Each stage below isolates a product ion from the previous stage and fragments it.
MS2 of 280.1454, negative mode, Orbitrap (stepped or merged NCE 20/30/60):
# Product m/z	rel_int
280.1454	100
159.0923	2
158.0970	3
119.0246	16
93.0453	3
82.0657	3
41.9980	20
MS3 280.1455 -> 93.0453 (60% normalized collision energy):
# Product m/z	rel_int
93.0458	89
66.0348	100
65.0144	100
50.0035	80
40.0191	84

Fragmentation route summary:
C17H18N3O- -(C12H13NO)-> C5H5N2-
adduct: [M-H]-
formula: C17H19N3O
smiles: O=C(Nc1ccncc1)N1CCCCC1c1ccccc1
